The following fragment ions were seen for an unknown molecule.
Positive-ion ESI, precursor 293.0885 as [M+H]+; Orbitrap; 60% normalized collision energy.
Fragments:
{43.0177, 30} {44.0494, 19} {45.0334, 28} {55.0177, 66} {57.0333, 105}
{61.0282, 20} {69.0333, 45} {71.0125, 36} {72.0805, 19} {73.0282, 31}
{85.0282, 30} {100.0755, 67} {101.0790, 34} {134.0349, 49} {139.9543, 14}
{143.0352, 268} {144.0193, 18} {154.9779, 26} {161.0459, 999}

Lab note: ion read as [M+H]+, so M = 293.0885 - 1.0073 = 292.0812 Da.
Note: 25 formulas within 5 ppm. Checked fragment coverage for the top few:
C12H12N4O5 +1.6 ppm, 96%
C13H8N8O -3.0 ppm, 85%
C12H20O4S2 +3.2 ppm, 73%
C12H12N4O5 accounts for m/z 71.0125 as C3H3O2+, something the runner-up C13H8N8O cannot do.
The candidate C12H12N4O5 wins on explained fragment intensity; error +1.6 ppm, RDBE 9.
The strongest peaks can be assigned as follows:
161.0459 C7H5N4O+, loss of an anhydropentose (C5H8O4)
143.0352 C7H3N4+, loss of C5H10O5
134.0349 C6H4N3O+, loss of C6H9NO4
57.0333 C3H5O+, loss of C9H8N4O4
55.0177 C3H3O+, loss of C9H10N4O4
Observed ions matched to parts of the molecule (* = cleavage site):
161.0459 *n1cc(C#N)c2c(=O)[nH]cnc21
134.0349 *c1cn(*)c2nc[nH]c(=O)c12
Which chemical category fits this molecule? Nucleosides, nucleotides, and analogues / Pyrrolopyrimidine nucleosides and nucleotides
The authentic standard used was Jaspamycin, C12H12N4O5, SMILES N#Cc1cn(C2OC(CO)C(O)C2O)c2nc[nH]c(=O)c12.
